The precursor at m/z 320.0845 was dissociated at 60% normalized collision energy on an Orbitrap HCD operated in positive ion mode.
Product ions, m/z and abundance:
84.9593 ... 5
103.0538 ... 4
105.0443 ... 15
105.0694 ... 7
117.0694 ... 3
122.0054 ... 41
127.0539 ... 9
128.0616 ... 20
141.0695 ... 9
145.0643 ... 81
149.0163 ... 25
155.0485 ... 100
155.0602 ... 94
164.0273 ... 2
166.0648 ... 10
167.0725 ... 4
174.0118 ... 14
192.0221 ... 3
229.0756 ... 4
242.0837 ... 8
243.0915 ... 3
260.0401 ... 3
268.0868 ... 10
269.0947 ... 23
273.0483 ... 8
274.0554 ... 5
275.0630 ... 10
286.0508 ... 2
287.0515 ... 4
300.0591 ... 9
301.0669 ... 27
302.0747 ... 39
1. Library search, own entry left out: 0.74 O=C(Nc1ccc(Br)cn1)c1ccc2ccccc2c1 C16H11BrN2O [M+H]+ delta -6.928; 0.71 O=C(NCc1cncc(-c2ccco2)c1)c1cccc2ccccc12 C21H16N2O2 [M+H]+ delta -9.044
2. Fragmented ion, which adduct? [M+H]+
3. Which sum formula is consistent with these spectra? C18H13N3OS
4. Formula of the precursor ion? C18H14N3OS+
5. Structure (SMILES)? Cc1ccc2nsnc2c1NC(=O)c1cccc2ccccc12
